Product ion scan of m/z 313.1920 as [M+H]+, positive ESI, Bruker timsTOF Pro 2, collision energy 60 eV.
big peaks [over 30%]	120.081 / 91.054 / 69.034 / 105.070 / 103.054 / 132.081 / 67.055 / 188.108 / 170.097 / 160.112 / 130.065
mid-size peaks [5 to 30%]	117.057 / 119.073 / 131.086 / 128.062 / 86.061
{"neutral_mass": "312.1838", "precursor_ion": "C19H25N2O2+", "fragments": "120.081 C8H10N+; 91.054 C7H7+; 69.034 C4H5O+", "diagnostic_ions": "91.054 = benzyl/tropylium", "formula": "C19H24N2O2", "rdbe": "9", "groups": "amide; lactam; benzene ring", "smiles": "O=C(CC1C=CCC1)NC(CN1CCCC1=O)c1ccccc1"}
